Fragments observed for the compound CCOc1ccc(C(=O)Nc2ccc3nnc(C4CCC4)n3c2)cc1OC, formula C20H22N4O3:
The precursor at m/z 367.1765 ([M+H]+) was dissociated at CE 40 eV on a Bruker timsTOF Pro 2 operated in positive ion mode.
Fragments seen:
Strong, > 30 %: 339.1456 [C18H19N4O3+]; 309.0988 [C16H13N4O3+]; 179.0709 [C10H11O3+]; 151.0395 [C8H7O3+]
Medium, 5–30 %: 367.1778 [C20H23N4O3+]; 337.1303 [C18H17N4O3+]; 311.1130 [C16H15N4O3+]; 187.0617 [C9H7N4O+]; 134.0715
CCS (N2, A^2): 199.8
